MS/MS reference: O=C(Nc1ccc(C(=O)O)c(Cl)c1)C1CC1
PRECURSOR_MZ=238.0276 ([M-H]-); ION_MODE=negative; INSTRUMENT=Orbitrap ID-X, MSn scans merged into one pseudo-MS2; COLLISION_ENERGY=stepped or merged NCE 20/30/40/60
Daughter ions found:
mass=238.0270;height=71 (C11H9ClNO3-) / mass=194.0373;height=100 (C10H9ClNO-) / mass=158.0608;height=16 (C10H8NO-) / mass=126.0114;height=21 (C6H5ClN-) / mass=118.0298;height=2 (C7H4NO-) / mass=108.0454;height=18 (C6H6NO-) / mass=90.0348;height=5 (C6H4N-)
